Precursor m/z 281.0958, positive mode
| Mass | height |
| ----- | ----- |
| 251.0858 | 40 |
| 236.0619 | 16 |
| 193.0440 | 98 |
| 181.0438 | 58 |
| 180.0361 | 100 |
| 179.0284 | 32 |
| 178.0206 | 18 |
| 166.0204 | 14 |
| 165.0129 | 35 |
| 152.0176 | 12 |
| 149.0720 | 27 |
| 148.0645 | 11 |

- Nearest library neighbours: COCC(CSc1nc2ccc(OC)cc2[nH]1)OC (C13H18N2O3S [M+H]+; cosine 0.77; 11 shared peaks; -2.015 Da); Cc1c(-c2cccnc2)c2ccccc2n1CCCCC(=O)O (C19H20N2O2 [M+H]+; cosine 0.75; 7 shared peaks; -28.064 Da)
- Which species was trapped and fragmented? [M+H]+
- Determine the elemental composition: C13H16N2O3S
- Precursor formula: C13H17N2O3S+
- Annotate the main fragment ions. 193.0440 C9H9N2OS+, 181.0438 C8H9N2OS+, 180.0361 C8H8N2OS+
- Which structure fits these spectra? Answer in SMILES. COc1ccc2nc(SCC3COCOC3)[nH]c2c1
- Which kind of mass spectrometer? Bruker timsTOF Pro 2
- Which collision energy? 40 eV
- CCS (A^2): 160.2
